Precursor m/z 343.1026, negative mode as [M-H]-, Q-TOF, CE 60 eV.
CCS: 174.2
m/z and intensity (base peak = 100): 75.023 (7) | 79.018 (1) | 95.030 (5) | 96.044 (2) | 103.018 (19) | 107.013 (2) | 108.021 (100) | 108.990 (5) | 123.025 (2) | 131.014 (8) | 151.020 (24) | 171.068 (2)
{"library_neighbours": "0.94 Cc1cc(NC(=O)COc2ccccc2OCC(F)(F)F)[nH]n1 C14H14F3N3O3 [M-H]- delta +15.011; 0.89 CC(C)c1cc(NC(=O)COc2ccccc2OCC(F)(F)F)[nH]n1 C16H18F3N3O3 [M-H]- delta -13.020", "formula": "C14H15F3N4O3", "fragments": "151.020 C8H4FO2-, 131.014 C8H3O2-, 103.018 C7H3O-, 75.023 C6H3-", "smiles": "c1(OCC(F)(F)F)ccccc1OCC(=O)Nc1nc(C)nn1C"}
